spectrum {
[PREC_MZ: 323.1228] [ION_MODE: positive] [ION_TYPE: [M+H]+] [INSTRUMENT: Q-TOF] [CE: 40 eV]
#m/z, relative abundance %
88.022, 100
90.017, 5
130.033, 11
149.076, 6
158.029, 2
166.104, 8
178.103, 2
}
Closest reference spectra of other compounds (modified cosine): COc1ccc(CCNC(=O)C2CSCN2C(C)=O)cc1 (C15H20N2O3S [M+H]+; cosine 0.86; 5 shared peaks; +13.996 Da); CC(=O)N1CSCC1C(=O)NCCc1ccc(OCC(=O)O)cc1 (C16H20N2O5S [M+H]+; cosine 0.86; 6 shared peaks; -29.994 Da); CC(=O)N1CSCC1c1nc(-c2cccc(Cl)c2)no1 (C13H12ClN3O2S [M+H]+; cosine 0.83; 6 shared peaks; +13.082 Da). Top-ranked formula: C16H19FN2O2S. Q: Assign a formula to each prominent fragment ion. 166.104 C10H13FN+, 149.076 C10H10F+, 130.033 C5H8NOS+, 88.022 C3H6NS+. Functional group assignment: amide, thioether, benzene ring, aryl fluoride. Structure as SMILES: CC(=O)N1CSCC1C(=O)N1CCc2cc(F)ccc2C1C.
